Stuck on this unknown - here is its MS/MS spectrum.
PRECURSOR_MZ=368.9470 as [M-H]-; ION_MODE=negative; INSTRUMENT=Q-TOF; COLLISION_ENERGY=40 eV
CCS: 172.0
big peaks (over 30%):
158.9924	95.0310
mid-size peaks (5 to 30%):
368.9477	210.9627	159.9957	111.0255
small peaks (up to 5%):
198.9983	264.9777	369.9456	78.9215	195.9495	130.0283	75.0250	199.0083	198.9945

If [M-H]- is correct, the neutral compound is 368.9470 + 1.0073 = 369.9543 Da.
Elemental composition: C12H8BrFN4O2S, +2.0 ppm, RDBE 10.
Fragment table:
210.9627 C6H4BrN4-, loss of C6H3FO2S
158.9924 C6H4FO2S-, loss of C6H3BrN4
95.0310 C6H4F-, loss of C6H3BrN4O2S
Portions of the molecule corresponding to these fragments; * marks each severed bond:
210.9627 *Nc1nc2ccc(Br)cn2n1
158.9924 *S(=O)(=O)c1cccc(F)c1
95.0310 *c1cccc(F)c1
This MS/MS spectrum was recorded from O=S(=O)(Nc1nc2ccc(Br)cn2n1)c1cccc(F)c1, which has the formula C12H8BrFN4O2S.
